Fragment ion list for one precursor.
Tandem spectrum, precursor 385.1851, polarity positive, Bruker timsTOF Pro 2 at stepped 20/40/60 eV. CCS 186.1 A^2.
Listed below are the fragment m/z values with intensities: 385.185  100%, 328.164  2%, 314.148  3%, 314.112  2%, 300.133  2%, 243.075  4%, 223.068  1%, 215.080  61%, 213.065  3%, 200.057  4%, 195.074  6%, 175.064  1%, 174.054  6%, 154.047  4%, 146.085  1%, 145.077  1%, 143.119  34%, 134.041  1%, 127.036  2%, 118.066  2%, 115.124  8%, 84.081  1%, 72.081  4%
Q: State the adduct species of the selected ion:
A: [M+H]+
Q: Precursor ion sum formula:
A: C18H24F3N4O2+
Q: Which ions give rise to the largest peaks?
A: 243.075 C11H10F3N2O+, 215.080 C10H10F3N2+, 200.057 C9H7F3N2+, 174.054 C8H7F3N+, 143.119 C7H15N2O+, 115.124 C6H15N2+, 72.081 C4H10N+
Q: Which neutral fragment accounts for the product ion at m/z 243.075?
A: C7H14N2O
Q: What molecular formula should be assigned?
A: C18H23F3N4O2
Q: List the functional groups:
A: amide; lactam; pyrimidine; trifluoromethyl
Q: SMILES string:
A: FC(F)(F)c1nc(C)nc2c1CC(C(=O)N1CCCN(CC)C(=O)C1)CC2
